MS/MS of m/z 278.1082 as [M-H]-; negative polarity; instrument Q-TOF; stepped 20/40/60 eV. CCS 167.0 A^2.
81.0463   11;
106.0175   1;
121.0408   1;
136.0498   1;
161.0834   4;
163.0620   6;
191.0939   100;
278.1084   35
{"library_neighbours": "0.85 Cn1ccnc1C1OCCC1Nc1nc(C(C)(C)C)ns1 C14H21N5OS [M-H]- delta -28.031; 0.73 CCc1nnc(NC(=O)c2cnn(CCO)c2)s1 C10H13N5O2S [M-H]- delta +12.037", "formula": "C12H17N5OS", "smiles": "Cn1cc(C2OCCC2Nc2nc(CC)ns2)cn1", "name": "rac-3-ethyl-N-[(2R,3S)-2-(1-methyl-1H-pyrazol-4-yl)oxolan-3-yl]-1,2,4-thiadiazol-5-amine"}
